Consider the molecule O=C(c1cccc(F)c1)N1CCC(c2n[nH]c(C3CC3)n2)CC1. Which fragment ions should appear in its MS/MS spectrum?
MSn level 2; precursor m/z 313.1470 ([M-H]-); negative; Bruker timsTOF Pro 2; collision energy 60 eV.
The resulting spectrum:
[95.027 (rel. 0.03) 95.030 (rel. 0.18) 106.041 (rel. 0.02) 108.056 (rel. 0.03) 134.071 (rel. 0.28) 146.072 (rel. 0.03) 147.079 (rel. 1.00) 148.088 (rel. 0.04) 160.089 (rel. 0.03) 161.095 (rel. 0.04) 162.104 (rel. 0.77) 172.085 (rel. 0.04)]
CCS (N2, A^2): 182.4
